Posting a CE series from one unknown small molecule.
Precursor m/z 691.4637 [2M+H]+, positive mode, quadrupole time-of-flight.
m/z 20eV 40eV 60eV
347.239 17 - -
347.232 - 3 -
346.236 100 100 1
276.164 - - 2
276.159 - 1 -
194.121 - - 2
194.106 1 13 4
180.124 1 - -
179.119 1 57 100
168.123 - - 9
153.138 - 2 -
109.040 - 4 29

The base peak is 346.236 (C17H28N7O+) when the collision energy is low and 179.119 (C10H15N2O+) when it is high.
1. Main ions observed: 346.236 C17H28N7O+; 179.119 C10H15N2O+; 109.040 C5H5N2O+
2. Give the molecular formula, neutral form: C17H27N7O
3. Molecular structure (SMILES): CCC(CC)n1ncc(C(=O)N2CCC(c3nnc(N)[nH]3)CC2)c1C
